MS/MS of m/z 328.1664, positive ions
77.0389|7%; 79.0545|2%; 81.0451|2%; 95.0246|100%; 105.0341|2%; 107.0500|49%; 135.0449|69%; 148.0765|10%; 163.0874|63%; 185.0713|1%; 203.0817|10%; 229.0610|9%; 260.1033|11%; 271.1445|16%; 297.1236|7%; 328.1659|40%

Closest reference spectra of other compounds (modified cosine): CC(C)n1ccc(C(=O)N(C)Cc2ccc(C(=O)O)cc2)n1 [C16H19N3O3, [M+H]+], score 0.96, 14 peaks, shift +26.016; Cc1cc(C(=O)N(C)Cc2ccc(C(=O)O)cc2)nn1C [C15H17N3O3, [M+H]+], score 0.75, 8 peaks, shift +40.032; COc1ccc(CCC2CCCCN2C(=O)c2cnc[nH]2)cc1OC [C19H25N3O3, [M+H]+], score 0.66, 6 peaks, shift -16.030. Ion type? [M+H]+. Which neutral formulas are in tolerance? C18H21N3O3 (+2.5 ppm), C12H22N7O2P (+5.7 ppm), C11H26FN5OS2 (+8.7 ppm), C12H26ClN3O5 (+9.2 ppm); 36 CHNOPSFCl formulas within 10 ppm. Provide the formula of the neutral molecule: C18H21N3O3. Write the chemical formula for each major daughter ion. 163.0874 C9H11N2O+, 135.0449 C8H7O2+, 95.0246 C4H3N2O+. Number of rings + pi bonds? 10. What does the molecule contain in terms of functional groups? carboxylic acid, amide, benzene ring, pyrazole. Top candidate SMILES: CN(Cc1ccc(C(=O)O)cc1)C(=O)c1ccn(C2CCCC2)n1. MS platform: Bruker timsTOF Pro 2. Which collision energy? 20/40/60 eV combined. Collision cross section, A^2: 184.4.
